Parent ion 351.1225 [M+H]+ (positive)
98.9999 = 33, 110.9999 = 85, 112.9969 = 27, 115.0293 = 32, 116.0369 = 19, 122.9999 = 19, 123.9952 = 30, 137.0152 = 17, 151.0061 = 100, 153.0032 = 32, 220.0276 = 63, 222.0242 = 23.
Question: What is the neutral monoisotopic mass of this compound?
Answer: 350.1146
Question: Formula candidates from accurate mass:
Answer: C16H19ClN4O3 (+1.9 ppm), C13H26Cl2F2N2S (-2.7 ppm), C14H24ClN2O4P (-2.9 ppm), C12H15ClN10O (+9.5 ppm); 100 CHNOPSFCl formulas within 10 ppm
Question: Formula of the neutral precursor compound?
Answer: C16H19ClN4O3
Question: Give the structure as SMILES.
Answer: COCC1CN(C(=O)c2nn(-c3cccc(Cl)c3)nc2C)CCO1
Question: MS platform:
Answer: Bruker timsTOF Pro 2
Question: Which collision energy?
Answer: 60 eV
Question: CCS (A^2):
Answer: 182.9
